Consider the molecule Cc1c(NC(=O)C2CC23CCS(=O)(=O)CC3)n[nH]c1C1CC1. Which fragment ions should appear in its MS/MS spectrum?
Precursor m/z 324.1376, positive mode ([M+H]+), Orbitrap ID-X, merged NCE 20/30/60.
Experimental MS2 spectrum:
324.1377, 440 C15H22N3O3S+; 306.1272, 24 C15H20N3O2S+; 224.1392, 189; 159.0471, 22 C7H11O2S+; 153.1018, 27; 138.1022, 1000 C7H12N3+; 121.0756, 26 C7H9N2+; 115.0862, 70; 110.0709, 52 C5H8N3+; 97.0631, 70 C4H7N3+;
95.0488, 55 C6H7O+; 94.0648, 23 C6H8N+; 93.0695, 176 C7H9+; 91.0539, 112 C7H7+; 80.0491, 20 C5H6N+; 77.0382, 21 C6H5+
